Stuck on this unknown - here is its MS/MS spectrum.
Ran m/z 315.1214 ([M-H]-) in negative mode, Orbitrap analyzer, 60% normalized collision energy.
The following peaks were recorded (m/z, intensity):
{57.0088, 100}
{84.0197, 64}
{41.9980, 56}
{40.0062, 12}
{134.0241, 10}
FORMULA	C14H16N6O3
SMILES	Nc1nonc1C(=O)NN=Cc1ccc(N2CCOCC2)cc1
